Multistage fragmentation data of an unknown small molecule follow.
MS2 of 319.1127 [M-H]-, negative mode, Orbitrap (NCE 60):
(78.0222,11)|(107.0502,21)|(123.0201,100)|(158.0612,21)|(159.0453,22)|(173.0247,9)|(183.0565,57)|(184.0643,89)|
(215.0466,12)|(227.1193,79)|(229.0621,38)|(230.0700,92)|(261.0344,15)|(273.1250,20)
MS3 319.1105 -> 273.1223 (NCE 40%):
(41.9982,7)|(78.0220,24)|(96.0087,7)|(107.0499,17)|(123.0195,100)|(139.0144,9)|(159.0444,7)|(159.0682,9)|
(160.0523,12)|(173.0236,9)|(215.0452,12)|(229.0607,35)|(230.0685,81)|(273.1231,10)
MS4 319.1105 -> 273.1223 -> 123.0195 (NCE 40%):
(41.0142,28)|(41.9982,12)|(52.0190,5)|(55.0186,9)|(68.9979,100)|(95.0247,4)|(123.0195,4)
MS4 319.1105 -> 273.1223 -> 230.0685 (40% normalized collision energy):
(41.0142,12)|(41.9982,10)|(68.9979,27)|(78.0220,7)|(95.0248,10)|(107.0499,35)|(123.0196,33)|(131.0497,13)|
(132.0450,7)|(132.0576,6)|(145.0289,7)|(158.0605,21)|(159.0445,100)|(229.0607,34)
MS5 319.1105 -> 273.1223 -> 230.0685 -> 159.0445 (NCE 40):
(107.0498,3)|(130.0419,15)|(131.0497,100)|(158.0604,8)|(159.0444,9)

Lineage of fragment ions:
C16H19N2O3S- -(CH2S)-> C15H17N2O3- -(C10H14O)-> C5H3N2O2-
C16H19N2O3S- -(CH2S)-> C15H17N2O3- -(C3H7)-> C12H10N2O3-
Q: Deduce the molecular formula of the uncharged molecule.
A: C16H20N2O3S
Q: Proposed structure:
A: CCCOc1ccc(Cc2c(O)nc(SC)[nH]c2=O)cc1C
Q: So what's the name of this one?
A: 5-(3-methyl-4-propoxybenzyl)-2-(methylsulfanyl)-4,6-pyrimidinediol
